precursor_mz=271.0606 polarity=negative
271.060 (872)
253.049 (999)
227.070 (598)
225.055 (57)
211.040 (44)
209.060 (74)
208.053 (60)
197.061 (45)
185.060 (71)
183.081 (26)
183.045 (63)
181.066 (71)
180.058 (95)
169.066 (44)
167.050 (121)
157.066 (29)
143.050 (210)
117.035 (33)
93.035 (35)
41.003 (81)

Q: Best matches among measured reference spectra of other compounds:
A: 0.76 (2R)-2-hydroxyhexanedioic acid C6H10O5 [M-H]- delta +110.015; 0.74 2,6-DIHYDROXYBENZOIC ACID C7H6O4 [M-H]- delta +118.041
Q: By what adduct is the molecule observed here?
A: [M-H]-
Q: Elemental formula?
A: C15H12O5
Q: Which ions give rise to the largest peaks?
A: 253.049 C15H9O4-; 227.070 C14H11O3-; 180.058 C13H8O-
Q: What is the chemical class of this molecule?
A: Benzoic acids and derivatives
Q: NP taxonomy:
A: Shikimates and Phenylpropanoids / Coumarins / Isocoumarins
Q: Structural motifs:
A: lactone, phenol, benzene ring
Q: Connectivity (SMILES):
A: O=C1OC(c2ccc(O)cc2)Cc2cc(O)cc(O)c21
Q: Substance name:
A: (3R)-6,8-dihydroxy-3-(4-hydroxyphenyl)-3,4-dihydroisochromen-1-one
Q: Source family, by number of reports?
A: Hydrangeaceae
Q: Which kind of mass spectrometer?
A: Orbitrap ID-X
Q: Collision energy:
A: stepped or merged NCE 20/30/60
